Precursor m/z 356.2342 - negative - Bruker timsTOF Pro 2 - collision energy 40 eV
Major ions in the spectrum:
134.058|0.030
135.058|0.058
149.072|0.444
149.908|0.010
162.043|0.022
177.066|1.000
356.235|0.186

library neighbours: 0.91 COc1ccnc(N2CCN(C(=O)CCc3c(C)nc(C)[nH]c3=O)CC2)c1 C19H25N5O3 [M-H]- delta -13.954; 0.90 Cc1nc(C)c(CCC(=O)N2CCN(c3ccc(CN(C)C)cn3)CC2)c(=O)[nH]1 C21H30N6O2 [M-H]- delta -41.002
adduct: [M-H]-
neutral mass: 357.2416
candidate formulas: C21H31N3O2 (-0.4 ppm), C16H31F4N3O (+3.2 ppm), C14H28FN9O (+3.9 ppm), C19H36NO3P (-5.1 ppm); 20 CHNOPSFCl formulas within 10 ppm
formula: C21H31N3O2
fragments: 177.066 C9H9N2O2-, 149.072 C8H9N2O-, 135.058 C7H7N2O-
smiles: CCN(C(=O)CCc1c(C)nc(C)[nH]c1=O)C1C2CC3CC(C2)CC1C3
